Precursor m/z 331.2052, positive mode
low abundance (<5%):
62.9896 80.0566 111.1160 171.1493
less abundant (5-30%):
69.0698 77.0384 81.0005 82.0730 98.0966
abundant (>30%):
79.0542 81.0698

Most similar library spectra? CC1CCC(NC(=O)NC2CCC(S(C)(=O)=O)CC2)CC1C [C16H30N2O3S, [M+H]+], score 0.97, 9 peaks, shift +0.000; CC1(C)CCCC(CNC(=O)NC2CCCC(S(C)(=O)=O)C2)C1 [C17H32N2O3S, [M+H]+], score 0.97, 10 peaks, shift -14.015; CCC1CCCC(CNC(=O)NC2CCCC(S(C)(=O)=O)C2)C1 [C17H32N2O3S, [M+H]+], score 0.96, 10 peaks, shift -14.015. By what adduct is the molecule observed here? [M+H]+. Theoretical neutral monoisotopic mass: 330.1977. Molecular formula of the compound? C16H30N2O3S. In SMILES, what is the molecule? CC1CCCCC1CNC(=O)NC1CCCC(S(C)(=O)=O)C1. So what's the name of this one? 1-(3-methanesulfonylcyclohexyl)-3-[(2-methylcyclohexyl)methyl]urea. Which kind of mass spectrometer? Bruker timsTOF Pro 2. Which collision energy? 60 eV. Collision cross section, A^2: 181.4.
